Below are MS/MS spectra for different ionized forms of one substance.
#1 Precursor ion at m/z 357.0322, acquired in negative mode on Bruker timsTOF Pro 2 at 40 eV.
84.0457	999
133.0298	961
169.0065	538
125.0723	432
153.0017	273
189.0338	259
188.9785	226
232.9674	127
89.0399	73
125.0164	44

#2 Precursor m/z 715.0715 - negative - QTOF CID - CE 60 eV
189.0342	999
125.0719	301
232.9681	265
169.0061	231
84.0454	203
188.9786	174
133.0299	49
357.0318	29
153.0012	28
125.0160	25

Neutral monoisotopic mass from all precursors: 358.0395 from 357.0322 as [M-H]-; 358.0394 from 715.0715 as [2M-H]-.
Q: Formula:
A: C14H15ClN2O5S
Q: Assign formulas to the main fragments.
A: from the [2M-H]- precursor, 232.9681 C8H6ClO4S-; 189.0342 C6H9N2O3S-; 169.0061 C8H6ClO2-; 125.0719 C6H9N2O-; 84.0454 C4H6NO-
Q: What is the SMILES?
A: CCc1onc(C)c1NS(=O)(=O)c1cc(Cl)cc(C(=O)O)c1C
